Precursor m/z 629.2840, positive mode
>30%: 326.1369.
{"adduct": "[2M+Na]+", "formula": "C17H21NO4", "rdbe": "8", "instrument": "Bruker timsTOF Pro 2", "collision_energy": "40 eV", "ccs": "235.5"}
